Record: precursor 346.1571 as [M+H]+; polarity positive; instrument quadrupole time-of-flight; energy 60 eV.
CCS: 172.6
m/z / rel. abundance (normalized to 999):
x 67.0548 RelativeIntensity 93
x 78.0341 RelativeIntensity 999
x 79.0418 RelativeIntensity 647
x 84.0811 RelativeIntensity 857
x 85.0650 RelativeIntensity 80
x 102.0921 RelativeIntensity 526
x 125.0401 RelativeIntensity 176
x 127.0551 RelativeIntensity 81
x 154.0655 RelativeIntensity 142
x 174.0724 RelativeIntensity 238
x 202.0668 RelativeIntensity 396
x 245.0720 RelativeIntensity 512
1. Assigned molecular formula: C18H20FN3O3
2. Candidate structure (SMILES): c1cc(Oc2cccnc2)c(F)cc1CNC(=O)N1CCCC1CO
3. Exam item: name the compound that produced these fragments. (2R)-N-{[3-fluoro-4-(pyridin-3-yloxy)phenyl]methyl}-2-(hydroxymethyl)pyrrolidine-1-carboxamide
